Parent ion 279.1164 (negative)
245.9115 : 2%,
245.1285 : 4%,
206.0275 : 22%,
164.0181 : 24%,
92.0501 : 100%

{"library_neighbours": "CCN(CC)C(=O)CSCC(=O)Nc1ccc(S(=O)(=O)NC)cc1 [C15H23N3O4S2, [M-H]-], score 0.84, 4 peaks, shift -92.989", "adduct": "[M-H]-", "neutral_mass": "280.1245", "formula": "C14H20N2O2S", "neutral_losses": "C4H11N (diethylamine) to 206.0275", "rdbe": "6", "groups": "amide; thioether; benzene ring", "smiles": "CCN(CC)C(=O)CSCC(=O)Nc1ccccc1", "instrument": "Bruker timsTOF Pro 2", "collision_energy": "20 eV", "ccs": "165.7"}
